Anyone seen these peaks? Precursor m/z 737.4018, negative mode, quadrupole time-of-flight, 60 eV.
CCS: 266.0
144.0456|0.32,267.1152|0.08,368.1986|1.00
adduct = [2M-H]-
formula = C21H27N3O3
precursor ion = C42H53N6O6-
rdbe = 10
name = N-[1-(diethylcarbamoyl)cyclohexyl]-1-oxo-1,2-dihydroisoquinoline-3-carboxamide
smiles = CCN(CC)C(=O)C1(NC(=O)c2cc3ccccc3c(=O)[nH]2)CCCCC1
